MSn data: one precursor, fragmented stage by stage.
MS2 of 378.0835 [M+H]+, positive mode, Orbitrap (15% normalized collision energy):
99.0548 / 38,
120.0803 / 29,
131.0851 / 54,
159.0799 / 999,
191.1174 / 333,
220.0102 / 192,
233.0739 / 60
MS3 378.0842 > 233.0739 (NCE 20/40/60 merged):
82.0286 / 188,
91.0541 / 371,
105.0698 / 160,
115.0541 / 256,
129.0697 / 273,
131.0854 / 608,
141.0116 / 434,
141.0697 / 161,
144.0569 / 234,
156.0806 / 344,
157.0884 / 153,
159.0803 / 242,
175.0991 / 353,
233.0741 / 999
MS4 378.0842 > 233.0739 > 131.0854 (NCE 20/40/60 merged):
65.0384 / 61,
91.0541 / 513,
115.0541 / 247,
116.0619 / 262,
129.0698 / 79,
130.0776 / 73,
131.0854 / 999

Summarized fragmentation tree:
C18H18ClFN3OS+ -(C6H5ClFN)-> C12H13N2OS+ -(C2H2N2OS)-> C10H11+
Q: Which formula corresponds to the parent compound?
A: C18H17ClFN3OS
Q: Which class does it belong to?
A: Benzenoids > Benzene and substituted derivatives > Halobenzenes
Q: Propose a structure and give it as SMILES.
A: Cc1ccc(C2CC2C(=O)NNC(=S)Nc2ccc(F)c(Cl)c2)cc1
Q: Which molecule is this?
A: N-(3-chloro-4-fluorophenyl)-2-{[2-(4-methylphenyl)cyclopropyl]carbonyl}hydrazinecarbothioamide
